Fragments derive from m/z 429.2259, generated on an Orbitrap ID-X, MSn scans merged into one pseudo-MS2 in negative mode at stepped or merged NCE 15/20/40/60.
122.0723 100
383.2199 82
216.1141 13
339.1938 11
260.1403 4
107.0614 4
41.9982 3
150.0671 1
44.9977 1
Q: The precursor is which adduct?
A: [M+HCOO]-
Q: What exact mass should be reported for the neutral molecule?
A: 384.2274
Q: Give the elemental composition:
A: C20H28N6O2
Q: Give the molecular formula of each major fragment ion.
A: 383.2199 C20H27N6O2-; 339.1938 C18H23N6O-; 260.1403 C14H18N3O2-; 216.1141 C12H14N3O-; 122.0723 C6H8N3-
Q: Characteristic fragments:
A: 41.9982 = cyanate
Q: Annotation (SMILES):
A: CC1Cc2c(C(=O)N3CCC(n4nnc5c4CCCC5)CC3)n[nH]c2C(C)O1
